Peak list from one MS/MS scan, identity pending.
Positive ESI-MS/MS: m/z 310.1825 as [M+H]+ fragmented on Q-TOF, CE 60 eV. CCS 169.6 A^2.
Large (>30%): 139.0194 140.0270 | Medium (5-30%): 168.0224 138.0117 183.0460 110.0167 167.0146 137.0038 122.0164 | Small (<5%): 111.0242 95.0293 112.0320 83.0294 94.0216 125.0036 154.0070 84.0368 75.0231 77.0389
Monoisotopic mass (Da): 309.1740
Formula, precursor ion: C17H25FNO3+
Annotate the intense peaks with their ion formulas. 183.0460 C9H8FO3+, 167.0146 C8H4FO3+, 140.0270 C7H5FO2+, 139.0194 C7H4FO2+, 138.0117 C7H3FO2+, 137.0038 C7H2FO2+, 122.0164 C7H3FO+, 110.0167 C6H3FO+
Neutral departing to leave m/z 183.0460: C8H17N
Composition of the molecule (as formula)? C17H24FNO3
Deduced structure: CCC1CCCN(C(=O)c2c(F)ccc(OC)c2OC)CC1
Compound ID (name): 4-ethyl-1-(6-fluoro-2,3-dimethoxybenzoyl)azepane
